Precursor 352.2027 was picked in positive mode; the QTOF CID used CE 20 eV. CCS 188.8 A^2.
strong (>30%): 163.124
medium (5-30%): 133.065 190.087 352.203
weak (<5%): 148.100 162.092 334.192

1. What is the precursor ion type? [M+H]+
2. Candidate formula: C21H25N3O2
3. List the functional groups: amide; aniline nitrogen; benzene ring
4. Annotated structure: Cc1cc(C)cc(C(=O)NCC(=O)N2CCCN(C)c3ccccc32)c1
5. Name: 3,5-dimethyl-N-[2-(5-methyl-2,3,4,5-tetrahydro-1H-1,5-benzodiazepin-1-yl)-2-oxoethyl]benzamide
